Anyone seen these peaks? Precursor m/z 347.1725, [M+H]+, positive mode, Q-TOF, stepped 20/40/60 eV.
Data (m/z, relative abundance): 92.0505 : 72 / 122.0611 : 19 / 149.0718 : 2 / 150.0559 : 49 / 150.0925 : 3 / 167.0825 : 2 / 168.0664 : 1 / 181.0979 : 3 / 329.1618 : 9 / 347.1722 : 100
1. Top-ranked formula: C17H22N4O4
2. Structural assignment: O(c1cnn(CC)c1)C1COCC1NC(=O)c1ncc(C)cc1OC
